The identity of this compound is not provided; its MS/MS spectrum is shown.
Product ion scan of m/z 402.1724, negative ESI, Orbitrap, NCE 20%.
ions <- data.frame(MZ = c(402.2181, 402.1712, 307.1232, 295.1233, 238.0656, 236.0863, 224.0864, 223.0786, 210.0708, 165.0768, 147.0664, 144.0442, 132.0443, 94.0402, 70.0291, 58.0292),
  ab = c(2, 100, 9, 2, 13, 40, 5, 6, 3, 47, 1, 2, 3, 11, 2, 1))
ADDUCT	[M-H]-
FORMULA	C23H22FN5O
SMILES	O=C(CCNc1ncccn1)NCC(c1ccc(F)cc1)c1c[nH]c2ccccc12
